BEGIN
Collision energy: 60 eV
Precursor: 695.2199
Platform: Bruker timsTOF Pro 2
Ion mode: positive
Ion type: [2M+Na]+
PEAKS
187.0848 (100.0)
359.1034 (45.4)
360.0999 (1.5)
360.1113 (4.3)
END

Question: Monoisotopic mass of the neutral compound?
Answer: 336.1144
Question: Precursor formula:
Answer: C32H40N4NaO8S2+
Question: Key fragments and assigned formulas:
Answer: 359.1034 C16H20N2NaO4S+; 187.0848 C9H12N2NaO+
Question: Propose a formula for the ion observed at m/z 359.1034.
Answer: C16H20N2NaO4S+
Question: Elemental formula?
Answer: C16H20N2O4S
Question: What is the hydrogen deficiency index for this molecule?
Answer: 8
Question: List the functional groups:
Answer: carboxylic acid; amide; thioether; benzene ring
Question: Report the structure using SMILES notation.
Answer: CC(=O)Nc1cc(NC(=O)CC2(C(=O)O)CCSC2)ccc1C
